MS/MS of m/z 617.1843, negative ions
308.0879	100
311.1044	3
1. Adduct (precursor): [2M-H]-
2. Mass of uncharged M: 309.0947
3. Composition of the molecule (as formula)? C14H16FN3O2S
4. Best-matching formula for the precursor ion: C28H31F2N6O4S2-
5. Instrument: Bruker timsTOF Pro 2
6. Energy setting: 20 eV
7. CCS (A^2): 225.1
